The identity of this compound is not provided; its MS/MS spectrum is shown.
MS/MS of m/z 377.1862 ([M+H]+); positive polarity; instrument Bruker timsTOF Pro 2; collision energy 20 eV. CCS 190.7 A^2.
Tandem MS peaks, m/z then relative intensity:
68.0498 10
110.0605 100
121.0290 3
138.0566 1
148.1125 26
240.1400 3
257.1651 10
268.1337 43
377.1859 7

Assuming [M+H]+, what neutral mass results? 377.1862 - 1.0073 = 376.1789 Da.
10 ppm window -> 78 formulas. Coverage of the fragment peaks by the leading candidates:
C23H24N2O3 +0.6 ppm, 100%
C16H24N8OS -1.2 ppm, 100%
C13H22F2N8O3 +1.7 ppm, 100%
C15H28N4O5S +2.3 ppm, 100%
Candidate C23H24N2O3 preferred (+0.6 ppm, RDBE 13); candidates such as C16H24N8OS achieve the same coverage only with more heteroatom kinds.
Fragment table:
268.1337 C17H18NO2+, loss of C6H7NO
257.1651 C16H21N2O+, loss of C7H4O2
148.1125 C10H14N+, loss of C13H11NO3
110.0605 C6H8NO+, loss of C17H17NO2
68.0498 C4H6N+, loss of C19H19NO3
Substructure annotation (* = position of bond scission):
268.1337 *Oc1ccccc1C(=O)NCC1(c2ccccc2)CC1
148.1125 *NCC1(c2ccccc2)CC1
110.0605 *Cc1c(C)noc1C
68.0498 *NCC1(*)CC1
Everything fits Cc1noc(C)c1COc1ccccc1C(=O)NCC1(c2ccccc2)CC1, a C23H24N2O3 molecule.
